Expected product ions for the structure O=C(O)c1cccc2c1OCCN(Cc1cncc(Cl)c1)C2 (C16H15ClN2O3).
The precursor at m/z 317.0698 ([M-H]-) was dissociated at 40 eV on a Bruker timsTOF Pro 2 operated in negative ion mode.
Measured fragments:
>30%: 93.0335 [C6H5O-]; 107.0496 [C7H7O-] | 5-30%: 119.0492 [C8H7O-]; 126.0114 [C6H5ClN-]; 151.0572
